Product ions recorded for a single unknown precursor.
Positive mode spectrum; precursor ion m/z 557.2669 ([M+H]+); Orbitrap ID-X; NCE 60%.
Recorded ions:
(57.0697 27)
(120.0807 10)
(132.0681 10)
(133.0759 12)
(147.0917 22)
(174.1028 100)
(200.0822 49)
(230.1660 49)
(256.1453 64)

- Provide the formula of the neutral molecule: C31H33FN6O3
- SMILES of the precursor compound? Cc1ccc(-n2nc(C(C)(C)C)cc2NC(=O)NCc2cc(F)ccc2Oc2ccc3c(cnn3CCO)c2)cc1
- State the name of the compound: Pexmetinib
